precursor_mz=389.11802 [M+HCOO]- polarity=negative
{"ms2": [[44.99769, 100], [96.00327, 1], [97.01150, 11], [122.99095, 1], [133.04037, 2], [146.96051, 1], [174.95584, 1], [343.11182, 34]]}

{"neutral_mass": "344.1195", "candidate_formulas": "C26H16O (-0.9 ppm), C18H20N2O3S (+1.0 ppm), C21H16F4 (+2.9 ppm), C13H27Cl2N2O2P (+3.2 ppm); 41 CHNOPSFCl formulas within 5 ppm", "formula": "C18H20N2O3S", "fragments": "343.11182 C18H19N2O3S-, 97.01150 C5H5S-", "neutral_losses": "CH2O2 (formic acid from the adduct) to 343.11182", "rdbe": "10", "smiles": "COc1ccc(N2CC(CNC(=O)Cc3cccs3)CC2=O)cc1", "instrument": "Orbitrap ID-X, MSn scans merged into one pseudo-MS2", "collision_energy": "NCE 15/20/40/60 merged"}
